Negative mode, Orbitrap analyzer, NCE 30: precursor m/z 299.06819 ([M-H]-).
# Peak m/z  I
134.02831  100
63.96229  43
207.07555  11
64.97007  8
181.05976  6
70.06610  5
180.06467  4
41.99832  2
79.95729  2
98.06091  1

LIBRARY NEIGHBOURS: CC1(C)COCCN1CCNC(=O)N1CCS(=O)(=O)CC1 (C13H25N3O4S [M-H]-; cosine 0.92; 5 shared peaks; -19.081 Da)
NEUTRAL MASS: 300.0755
CANDIDATE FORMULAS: C10H15F3N2O3S (-0.3 ppm), C9H14F2N2O7 (-4.8 ppm), C12H16ClF3O3 (+4.9 ppm); 25 CHNOPSFCl formulas within 5 ppm
FORMULA: C10H15F3N2O3S
SMILES: N1(C(=O)NCC2(C(F)(F)F)CC2)CCS(=O)(=O)CC1
